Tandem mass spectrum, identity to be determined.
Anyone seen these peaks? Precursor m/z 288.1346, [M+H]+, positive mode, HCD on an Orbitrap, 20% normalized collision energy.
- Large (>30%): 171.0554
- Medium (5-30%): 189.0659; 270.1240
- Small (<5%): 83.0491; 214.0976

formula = C15H17N3O3
smiles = CC(NC(=O)c1ccc(-n2cccn2)cc1)C(C)C(=O)O
name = 2-methyl-3-{[4-(1H-pyrazol-1-yl)phenyl]formamido}butanoic acid
